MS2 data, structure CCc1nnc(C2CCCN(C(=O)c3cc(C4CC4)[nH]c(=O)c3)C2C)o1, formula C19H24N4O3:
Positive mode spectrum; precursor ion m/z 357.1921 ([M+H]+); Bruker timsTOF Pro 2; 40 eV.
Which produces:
77.0391	8
79.0546	21
80.0499	5
91.0548	7
96.0450	6
96.0808	6
106.0653	81
107.0497	19
134.0604	60
151.0870	6
153.1020	35
162.0551	100
179.1181	95
188.0710	5
314.1509	8
357.1927	5
Ion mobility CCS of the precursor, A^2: 188.8
